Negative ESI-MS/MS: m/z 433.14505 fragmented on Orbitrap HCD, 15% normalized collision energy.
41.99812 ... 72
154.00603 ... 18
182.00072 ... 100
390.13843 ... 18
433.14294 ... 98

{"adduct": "[M-H]-", "neutral_mass": "434.1521", "formula": "C21H24ClFN4O3", "fragments": "390.13843 C20H22ClFN3O2-; 41.99812 CNO-", "class": "N-phenylureas", "smiles": "CC1CN(Cc2ccc(F)cc2)CCN1C(=O)COc1ccc(Cl)cc1NC(N)=O"}
